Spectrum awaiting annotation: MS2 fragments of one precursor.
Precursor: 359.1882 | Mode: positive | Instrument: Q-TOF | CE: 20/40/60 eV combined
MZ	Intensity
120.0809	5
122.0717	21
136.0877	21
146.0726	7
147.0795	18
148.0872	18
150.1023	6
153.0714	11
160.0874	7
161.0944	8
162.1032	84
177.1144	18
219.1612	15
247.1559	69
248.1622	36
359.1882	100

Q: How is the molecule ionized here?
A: [M+H]+
Q: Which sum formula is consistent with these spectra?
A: C19H23FN4O2
Q: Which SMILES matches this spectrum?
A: CC(C)(Oc1ccc(F)cc1)C(=O)N1CCCC(c2ccnc(N)n2)C1
